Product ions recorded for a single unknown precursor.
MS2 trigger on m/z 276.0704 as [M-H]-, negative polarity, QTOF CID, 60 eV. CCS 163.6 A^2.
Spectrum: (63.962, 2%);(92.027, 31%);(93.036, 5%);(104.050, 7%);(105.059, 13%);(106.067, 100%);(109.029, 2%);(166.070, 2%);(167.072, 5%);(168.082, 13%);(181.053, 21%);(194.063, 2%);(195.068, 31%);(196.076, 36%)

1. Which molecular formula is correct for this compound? C14H15NO3S
2. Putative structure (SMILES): c1c(OC)cccc1S(=O)(=O)Nc1ccc(C)cc1
3. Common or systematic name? 3-methoxy-N-(4-methylphenyl)benzene-1-sulfonamide
